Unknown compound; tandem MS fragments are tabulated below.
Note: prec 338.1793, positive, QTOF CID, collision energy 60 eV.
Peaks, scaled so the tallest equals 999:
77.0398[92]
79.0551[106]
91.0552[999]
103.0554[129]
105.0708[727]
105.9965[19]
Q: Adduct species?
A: [M+H]+
Q: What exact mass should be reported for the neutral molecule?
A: 337.1712
Q: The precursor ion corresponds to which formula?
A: C18H28NO3S+
Q: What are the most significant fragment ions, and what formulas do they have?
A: 105.0708 C8H9+; 103.0554 C8H7+; 79.0551 C6H7+; 77.0398 C6H5+
Q: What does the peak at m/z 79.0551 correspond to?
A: C6H7+
Q: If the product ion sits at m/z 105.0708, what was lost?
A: C10H19NO3S
Q: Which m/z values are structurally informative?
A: 77.0398 = phenyl
Q: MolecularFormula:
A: C18H27NO3S
Q: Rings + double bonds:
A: 6
Q: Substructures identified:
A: amide; benzene ring
Q: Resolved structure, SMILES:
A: CC(NC(=O)CS(=O)(=O)C1CCCC1)C(C)(C)c1ccccc1
